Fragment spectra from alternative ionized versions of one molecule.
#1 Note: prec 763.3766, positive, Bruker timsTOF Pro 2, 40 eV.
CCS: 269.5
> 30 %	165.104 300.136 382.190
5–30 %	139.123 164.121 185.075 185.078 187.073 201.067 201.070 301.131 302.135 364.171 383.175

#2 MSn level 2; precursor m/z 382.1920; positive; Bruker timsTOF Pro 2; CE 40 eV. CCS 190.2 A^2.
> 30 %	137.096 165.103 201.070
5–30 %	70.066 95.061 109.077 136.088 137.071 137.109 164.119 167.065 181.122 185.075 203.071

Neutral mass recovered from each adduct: 381.1847 from 763.3766 as [2M+H]+; 381.1847 from 382.1920 as [M+H]+.
Q: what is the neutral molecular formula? C17H27N5O3S. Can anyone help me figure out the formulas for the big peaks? from the [M+H]+ precursor, 165.103 C9H13N2O+, 137.109 C8H13N2+, 109.077 C6H9N2+, 95.061 C5H7N2+, 70.066 C4H8N+. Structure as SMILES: CCc1nn(C)c(CC)c1S(=O)(=O)NC1CCCOC1c1cnn(C)c1.
